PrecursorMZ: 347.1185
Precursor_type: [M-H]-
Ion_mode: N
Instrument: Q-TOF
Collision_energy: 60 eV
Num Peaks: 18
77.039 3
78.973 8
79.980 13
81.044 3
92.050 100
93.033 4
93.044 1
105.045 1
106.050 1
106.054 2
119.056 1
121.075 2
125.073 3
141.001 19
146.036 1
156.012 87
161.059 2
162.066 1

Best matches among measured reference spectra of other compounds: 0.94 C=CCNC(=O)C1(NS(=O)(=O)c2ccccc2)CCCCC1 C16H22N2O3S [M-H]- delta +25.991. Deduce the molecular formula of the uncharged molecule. C16H20N4O3S. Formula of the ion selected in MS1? C16H19N4O3S-. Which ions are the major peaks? 156.012 C6H6NO2S-; 141.001 C6H5O2S-; 93.033 C6H5O-; 92.050 C6H6N-; 81.044 C4H5N2-; 79.980 H2NO2S-; 78.973 HNO2S-. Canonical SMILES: CN1C(=O)CC(CNS(=O)(=O)c2ccccc2)C1c1nccn1C.
